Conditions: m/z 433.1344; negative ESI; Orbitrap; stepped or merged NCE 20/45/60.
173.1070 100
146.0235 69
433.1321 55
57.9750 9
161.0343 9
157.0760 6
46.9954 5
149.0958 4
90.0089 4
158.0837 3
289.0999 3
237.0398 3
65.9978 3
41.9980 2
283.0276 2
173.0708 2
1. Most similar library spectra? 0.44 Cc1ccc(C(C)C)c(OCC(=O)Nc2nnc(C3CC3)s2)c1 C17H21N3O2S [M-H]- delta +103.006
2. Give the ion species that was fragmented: [M-H]-
3. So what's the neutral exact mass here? 434.1413
4. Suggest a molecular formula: C23H22N4O3S
5. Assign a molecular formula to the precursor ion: C23H21N4O3S-
6. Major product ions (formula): 46.9954 CH3S-
7. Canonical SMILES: CSc1nc(Oc2cc(C)cc(C(C)C)c2)cc(-n2[nH]c(=O)c3ccccc3c2=O)n1
